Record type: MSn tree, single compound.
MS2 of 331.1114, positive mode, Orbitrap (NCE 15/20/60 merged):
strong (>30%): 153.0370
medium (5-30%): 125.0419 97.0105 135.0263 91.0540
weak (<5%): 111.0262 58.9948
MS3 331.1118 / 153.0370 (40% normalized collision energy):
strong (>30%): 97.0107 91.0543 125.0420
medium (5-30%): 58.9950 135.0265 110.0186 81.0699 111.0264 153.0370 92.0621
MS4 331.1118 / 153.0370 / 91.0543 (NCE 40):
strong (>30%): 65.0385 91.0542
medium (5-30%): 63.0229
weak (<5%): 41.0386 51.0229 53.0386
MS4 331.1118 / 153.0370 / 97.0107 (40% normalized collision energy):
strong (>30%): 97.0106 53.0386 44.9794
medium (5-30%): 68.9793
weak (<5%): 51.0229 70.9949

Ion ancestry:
C17H19N2O3S+, minus C9H10N2O2 gives C8H9OS+, minus CH2OS gives C7H7+
C17H19N2O3S+, minus C9H10N2O2 gives C8H9OS+, minus C3H4O gives C5H5S+
- Which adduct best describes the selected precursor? [M+H-H2O]+
- What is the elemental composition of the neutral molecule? C17H20N2O4S
- Chemical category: Thiophene carboxylic acids and derivatives
- Tentative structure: CCc1c(C(=O)NNC(=O)C2C3C=CC(C3)C2C(=O)O)csc1C
